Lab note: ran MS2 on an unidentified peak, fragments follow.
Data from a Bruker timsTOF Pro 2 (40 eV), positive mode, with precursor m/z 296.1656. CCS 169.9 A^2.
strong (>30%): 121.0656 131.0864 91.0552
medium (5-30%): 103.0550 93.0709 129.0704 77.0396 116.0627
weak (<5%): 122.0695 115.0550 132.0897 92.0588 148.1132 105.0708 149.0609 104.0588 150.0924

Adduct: [M+H]+
Monoisotopic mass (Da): 295.1572
MS2 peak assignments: 131.0864 C10H11+, 129.0704 C10H9+, 121.0656 C8H9O+, 116.0627 C9H8+, 103.0550 C8H7+, 93.0709 C7H9+, 91.0552 C7H7+, 77.0396 C6H5+
Composition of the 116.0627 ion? C9H8+
Precursor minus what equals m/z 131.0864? C9H11NO2
Key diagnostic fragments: 91.0552 = benzyl/tropylium, 77.0396 = phenyl
What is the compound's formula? C19H21NO2
Rings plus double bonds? 10
Structural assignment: CC(C(=O)N1CCCC1c1ccccc1)c1cccc(O)c1
